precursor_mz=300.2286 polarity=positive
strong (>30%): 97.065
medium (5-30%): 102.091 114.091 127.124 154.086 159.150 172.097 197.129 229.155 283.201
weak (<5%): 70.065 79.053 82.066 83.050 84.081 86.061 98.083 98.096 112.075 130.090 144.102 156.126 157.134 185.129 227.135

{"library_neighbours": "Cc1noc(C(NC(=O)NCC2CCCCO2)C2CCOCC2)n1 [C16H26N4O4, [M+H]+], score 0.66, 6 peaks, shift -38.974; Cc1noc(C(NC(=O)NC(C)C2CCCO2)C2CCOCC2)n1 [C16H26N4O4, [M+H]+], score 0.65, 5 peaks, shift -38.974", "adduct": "[M+H]+", "formula": "C15H29N3O3", "smiles": "COCCN1CCN(C(=O)C2(C)CC(N)CCO2)CC1C", "instrument": "Bruker timsTOF Pro 2", "collision_energy": "40 eV", "ccs": "174.3"}
